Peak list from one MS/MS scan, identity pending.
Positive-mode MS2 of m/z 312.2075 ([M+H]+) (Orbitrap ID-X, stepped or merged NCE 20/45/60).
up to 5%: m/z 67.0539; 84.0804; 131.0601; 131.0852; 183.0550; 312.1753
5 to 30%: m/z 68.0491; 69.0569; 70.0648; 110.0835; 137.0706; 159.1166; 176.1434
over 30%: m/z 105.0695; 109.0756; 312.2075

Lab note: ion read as [M+H]+, so M = 312.2075 - 1.0073 = 311.2002 Da.
8 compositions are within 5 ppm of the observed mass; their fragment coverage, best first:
C19H25N3O +1.5 ppm, 100%
C16H26FN3O2 -2.2 ppm, 98%
C17H30NO2P -3.8 ppm, 49%
C18H30ClNO -4.4 ppm, 44%
Selected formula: C19H25N3O (error +1.5 ppm, RDBE 9).
Taking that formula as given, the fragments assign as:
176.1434 C12H18N+, loss of C7H8N2O
159.1166 C12H15+, loss of C7H11N3O
137.0706 C7H9N2O+, loss of C12H17N
110.0835 C6H10N2+, loss of C13H16NO
109.0756 C6H9N2+, loss of C13H17NO
105.0695 C8H9+, loss of C11H17N3O
70.0648 C4H8N+, loss of C15H18N2O; pyrrolinium (proline/pyrrolidine immonium)
69.0569 C4H7N+, loss of C15H19N2O
68.0491 C4H6N+, loss of C15H20N2O
Fragment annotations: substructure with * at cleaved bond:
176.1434 *N1CCCC1Cc1ccccc1C
159.1166 *CCCC(*)Cc1ccccc1C
137.0706 *C(=O)Cc1c(C)n[nH]c1C
110.0835 *Cc1c(C)n[nH]c1C
We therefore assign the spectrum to Cc1ccccc1CC1CCCN1C(=O)Cc1c(C)n[nH]c1C, a compound of formula C19H25N3O.
